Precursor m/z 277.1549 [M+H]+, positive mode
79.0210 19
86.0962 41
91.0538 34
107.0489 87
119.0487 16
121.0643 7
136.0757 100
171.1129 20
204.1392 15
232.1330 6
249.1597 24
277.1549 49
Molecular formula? C15H20N2O3. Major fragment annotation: 249.1597 C14H21N2O2+; 204.1392 C13H18NO+; 171.1129 C8H15N2O2+; 136.0757 C8H10NO+; 119.0487 C8H7O+; 107.0489 C7H7O+; 91.0538 C7H7+; 86.0962 C5H12N+. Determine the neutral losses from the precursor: CO (carbon monoxide) to 249.1597. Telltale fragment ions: 136.0757 = tyrosine immonium; 107.0489 = hydroxybenzyl; 91.0538 = benzyl/tropylium; 86.0962 = leucine/isoleucine immonium. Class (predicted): Organic acids and derivatives > Carboxylic acids and derivatives. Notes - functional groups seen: lactam; phenol; benzene ring; piperazine. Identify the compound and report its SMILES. CC(C)CC1NC(=O)C(Cc2ccc(O)cc2)NC1=O. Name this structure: cyclo(L-Tyr-L-Leu). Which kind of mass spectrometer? Orbitrap ID-X. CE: stepped or merged NCE 20/30/60.
